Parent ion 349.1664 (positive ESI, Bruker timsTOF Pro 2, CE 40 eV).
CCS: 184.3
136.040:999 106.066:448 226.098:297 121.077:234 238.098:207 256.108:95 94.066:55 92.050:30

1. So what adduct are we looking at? [M+H]+
2. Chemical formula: C20H20N4O2
3. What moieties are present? amide, aniline nitrogen, benzene ring, pyridine
4. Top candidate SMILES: O=c1cc(C)[nH]cc1C(=O)Nc1ccccc1NCCc1ccccn1
